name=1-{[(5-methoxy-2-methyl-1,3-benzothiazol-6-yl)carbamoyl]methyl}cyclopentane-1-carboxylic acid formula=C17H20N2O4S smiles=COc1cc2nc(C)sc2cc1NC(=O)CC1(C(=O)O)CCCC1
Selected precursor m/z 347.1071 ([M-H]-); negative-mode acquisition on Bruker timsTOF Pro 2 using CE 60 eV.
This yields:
**s (>30%)** 178.0207 [C8H6N2OS-]
**m (5-30%)** 107.0511 [C7H7O-],109.0665 [C7H9O-],177.0126 [C8H5N2OS-],205.0071 [C9H5N2O2S-]
**w (<5%)** 177.0167
